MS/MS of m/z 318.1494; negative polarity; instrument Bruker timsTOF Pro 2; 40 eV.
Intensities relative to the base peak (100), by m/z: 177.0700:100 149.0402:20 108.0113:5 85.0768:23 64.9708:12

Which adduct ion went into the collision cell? [M-H]-
Which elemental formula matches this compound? C13H25N3O4S
Inferred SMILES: CCS(=O)(=O)N1CCN(C(=O)NC2CCCOCC2)CC1
